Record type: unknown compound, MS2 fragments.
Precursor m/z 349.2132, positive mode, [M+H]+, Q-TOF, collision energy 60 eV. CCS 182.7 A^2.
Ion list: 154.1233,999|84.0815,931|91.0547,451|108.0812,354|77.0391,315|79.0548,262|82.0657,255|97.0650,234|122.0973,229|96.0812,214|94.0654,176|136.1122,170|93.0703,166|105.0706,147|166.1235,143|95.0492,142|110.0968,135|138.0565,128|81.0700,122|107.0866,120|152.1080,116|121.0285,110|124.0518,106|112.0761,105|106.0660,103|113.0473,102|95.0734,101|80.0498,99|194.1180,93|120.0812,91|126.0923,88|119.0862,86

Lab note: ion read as [M+H]+, so M = 349.2132 - 1.0073 = 348.2059 Da.
Mass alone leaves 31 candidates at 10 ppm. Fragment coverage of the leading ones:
C12H28N8O2S +0.9 ppm, 98%
C19H28N2O4 +2.9 ppm, 100%
C17H25FN6O -4.2 ppm, 98%
C13H29N6O3P +5.9 ppm, 98%
Tied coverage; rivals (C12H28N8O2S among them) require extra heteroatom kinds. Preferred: C19H28N2O4, +2.9 ppm, RDBE 7.
Annotated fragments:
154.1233 C9H16NO+, loss of C10H13NO3
122.0973 C8H12N+, loss of C11H17NO4
108.0812 C7H10N+, loss of C12H19NO4
97.0650 C6H9O+, loss of C13H20N2O3
91.0547 C7H7+, loss of C12H22N2O4
84.0815 C5H10N+, loss of C14H19NO4; tetrahydropyridinium (piperidine type)
82.0657 C5H8N+, loss of C14H21NO4
79.0548 C6H7+, loss of C13H22N2O4
77.0391 C6H5+, loss of C13H24N2O4; phenyl
For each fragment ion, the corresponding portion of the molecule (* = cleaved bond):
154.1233 *C1CCOC1C1CCN(*)CC1
108.0812 *CCN1CCC(*)CC1
84.0815 *C1CCN(*)CC1
82.0657 *C1CCN(*)CC1
With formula C19H28N2O4, the structure that explains the spectrum is COc1ccccc1OCCN1CCC(C2OCCC2C(N)=O)CC1.
